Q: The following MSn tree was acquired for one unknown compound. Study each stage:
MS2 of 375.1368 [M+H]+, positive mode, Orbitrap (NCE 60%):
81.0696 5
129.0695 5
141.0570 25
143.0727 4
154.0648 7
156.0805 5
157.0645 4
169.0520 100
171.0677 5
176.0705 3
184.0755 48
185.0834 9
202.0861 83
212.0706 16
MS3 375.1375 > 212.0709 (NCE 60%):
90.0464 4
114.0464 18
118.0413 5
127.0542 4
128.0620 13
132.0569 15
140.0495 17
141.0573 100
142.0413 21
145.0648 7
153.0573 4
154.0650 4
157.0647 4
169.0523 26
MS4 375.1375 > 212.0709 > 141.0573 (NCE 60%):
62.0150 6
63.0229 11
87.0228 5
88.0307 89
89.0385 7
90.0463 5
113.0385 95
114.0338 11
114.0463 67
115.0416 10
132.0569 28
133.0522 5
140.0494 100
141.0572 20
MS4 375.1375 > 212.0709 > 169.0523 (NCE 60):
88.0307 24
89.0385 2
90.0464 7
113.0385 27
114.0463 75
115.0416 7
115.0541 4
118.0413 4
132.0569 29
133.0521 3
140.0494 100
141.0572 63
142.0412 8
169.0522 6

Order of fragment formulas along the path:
C19H23N2O4S+ -(C6H13NO2S)-> C13H10NO2+ -(C3H3O2)-> C10H7N+
C19H23N2O4S+ -(C6H13NO2S)-> C13H10NO2+ -(C2H3O)-> C11H7NO+
- So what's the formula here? C19H22N2O4S
- Molecular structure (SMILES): COc1ccc(-c2cncc(C(=O)NCC3CCS(=O)(=O)CC3)c2)cc1
